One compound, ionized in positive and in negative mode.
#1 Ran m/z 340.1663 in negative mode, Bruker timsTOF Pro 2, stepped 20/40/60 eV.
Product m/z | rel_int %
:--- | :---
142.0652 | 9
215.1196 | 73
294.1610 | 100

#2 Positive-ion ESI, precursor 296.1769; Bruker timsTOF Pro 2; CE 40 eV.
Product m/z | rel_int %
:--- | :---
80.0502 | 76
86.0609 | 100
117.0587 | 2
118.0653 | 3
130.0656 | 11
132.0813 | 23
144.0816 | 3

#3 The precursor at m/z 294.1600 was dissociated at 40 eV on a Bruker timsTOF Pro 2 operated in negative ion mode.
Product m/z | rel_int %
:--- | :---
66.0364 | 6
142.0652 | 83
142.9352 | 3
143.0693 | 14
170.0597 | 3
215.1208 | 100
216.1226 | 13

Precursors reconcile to 295.1681 from 340.1663 as [M+HCOO]-; 295.1696 from 296.1769 as [M+H]+; 295.1673 from 294.1600 as [M-H]-.
Formula	C18H21N3O
Fragments	from the [M+H]+ precursor, 144.0816 C10H10N+; 132.0813 C9H10N+; 130.0656 C9H8N+; 86.0609 C4H8NO+; 80.0502 C5H6N+
Name	3-({4-[(1H-pyrrol-3-yl)methyl]morpholin-3-yl}methyl)-1H-indole
Smiles	c1ccc2c(CC3COCCN3Cc3cc[nH]c3)c[nH]c2c1
